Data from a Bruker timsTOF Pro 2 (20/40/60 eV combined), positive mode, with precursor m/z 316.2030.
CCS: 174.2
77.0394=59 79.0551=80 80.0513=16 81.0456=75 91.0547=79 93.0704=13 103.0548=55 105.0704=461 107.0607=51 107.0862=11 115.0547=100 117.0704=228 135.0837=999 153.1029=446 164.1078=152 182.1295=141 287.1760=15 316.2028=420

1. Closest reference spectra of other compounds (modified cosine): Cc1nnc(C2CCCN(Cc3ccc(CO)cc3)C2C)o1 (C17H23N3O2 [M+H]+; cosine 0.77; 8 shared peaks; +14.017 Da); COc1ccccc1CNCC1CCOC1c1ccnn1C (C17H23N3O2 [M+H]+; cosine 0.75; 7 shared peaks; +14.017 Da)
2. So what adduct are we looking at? [M+H]+
3. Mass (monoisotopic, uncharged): 315.1947
4. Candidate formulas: C13H28F3N3S (+0.4 ppm), C9H27FN7O2P (+3.0 ppm), C18H25N3O2 (+3.3 ppm), C11H22FN9O (+8.2 ppm), C23H25N (-9.4 ppm); 19 CHNOPSFCl formulas within 10 ppm
5. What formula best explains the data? C18H25N3O2
6. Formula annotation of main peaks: 182.1295 C9H16N3O+, 164.1078 C10H14NO+, 153.1029 C8H13N2O+, 117.0704 C9H9+, 105.0704 C8H9+
7. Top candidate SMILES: CC(NCC1CCCOC1c1ccn[nH]1)c1cccc(CO)c1
8. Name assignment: {3-[1-({[(2R,3S)-2-(1H-pyrazol-5-yl)oxan-3-yl]methyl}amino)ethyl]phenyl}methanol
